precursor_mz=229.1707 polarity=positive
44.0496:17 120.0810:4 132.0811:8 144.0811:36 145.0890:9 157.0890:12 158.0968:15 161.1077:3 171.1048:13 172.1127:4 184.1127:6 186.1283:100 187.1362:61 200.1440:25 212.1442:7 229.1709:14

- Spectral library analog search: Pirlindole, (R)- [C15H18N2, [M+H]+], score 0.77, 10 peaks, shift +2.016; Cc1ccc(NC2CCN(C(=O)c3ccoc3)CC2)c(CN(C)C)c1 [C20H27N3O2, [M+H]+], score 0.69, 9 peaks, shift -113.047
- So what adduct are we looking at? [M+H]+
- Monoisotopic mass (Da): 228.1626
- Which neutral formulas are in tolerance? C12H21FN2O (-1.6 ppm), C15H20N2 (+3.4 ppm), C14H25Cl (-4.6 ppm)
- What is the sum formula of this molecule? C15H20N2
- Which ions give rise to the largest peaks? 187.1362 C13H17N+, 186.1283 C13H16N+, 144.0811 C10H10N+
- Class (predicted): 1,4-benzodiazepines
- What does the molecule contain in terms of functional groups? secondary amine, aniline nitrogen, benzene ring
- Best-matching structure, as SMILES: c1cc2c3c(c1)C1CCCC1CN3CCNC2
- Compound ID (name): Vabicaserin
- Which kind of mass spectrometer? Orbitrap ID-X
- Which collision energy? NCE 45%
